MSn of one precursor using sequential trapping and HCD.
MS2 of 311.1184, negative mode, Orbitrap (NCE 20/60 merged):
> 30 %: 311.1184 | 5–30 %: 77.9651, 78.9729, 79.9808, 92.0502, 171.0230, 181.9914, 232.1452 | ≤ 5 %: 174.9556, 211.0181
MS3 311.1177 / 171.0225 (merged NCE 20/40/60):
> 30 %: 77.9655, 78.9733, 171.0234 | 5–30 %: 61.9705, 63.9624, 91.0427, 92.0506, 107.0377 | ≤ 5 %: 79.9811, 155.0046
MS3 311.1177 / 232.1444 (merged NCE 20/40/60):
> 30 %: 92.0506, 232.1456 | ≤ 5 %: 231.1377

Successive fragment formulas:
C13H19N4O3S-, minus C7H12N2O gives C6H7N2O2S-
C13H19N4O3S-, minus HNO2S gives C13H18N3O-
Adduct	[M-H]-
Formula	C13H20N4O3S
Smiles	CN1CCN(CC(=O)Nc2ccc(S(N)(=O)=O)cc2)CC1
